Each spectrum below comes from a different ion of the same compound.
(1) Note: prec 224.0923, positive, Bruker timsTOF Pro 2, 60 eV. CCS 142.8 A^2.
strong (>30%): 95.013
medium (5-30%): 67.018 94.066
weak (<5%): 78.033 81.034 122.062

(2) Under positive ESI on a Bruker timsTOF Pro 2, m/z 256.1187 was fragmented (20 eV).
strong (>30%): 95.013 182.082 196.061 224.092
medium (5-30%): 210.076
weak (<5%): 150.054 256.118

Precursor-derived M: 255.1112 from 224.0923 as [M+H-CH3OH]+; 255.1114 from 256.1187 as [M+H]+.
1. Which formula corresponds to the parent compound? C12H17NO5
2. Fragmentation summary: from the [M+H]+ precursor, 224.092 C11H14NO4+; 210.076 C10H12NO4+; 196.061 C9H10NO4+; 182.082 C9H12NO3+; 95.013 C5H3O2+
3. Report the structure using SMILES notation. O=C(CN(CCOC)C(=O)c1ccoc1)OCC
4. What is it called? ethyl 2-[1-(furan-3-yl)-N-(2-methoxyethyl)formamido]acetate
